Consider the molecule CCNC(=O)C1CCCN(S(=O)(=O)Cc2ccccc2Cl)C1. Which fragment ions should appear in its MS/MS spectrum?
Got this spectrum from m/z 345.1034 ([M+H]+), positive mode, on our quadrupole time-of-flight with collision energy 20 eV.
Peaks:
114.0379:18[C5H8NS+] 125.0160:36[C7H6Cl+] 132.0484:8[C5H10NOS+] 185.0751:24[C8H13N2OS+] 203.0856:100[C8H15N2O2S+] 281.1420:45
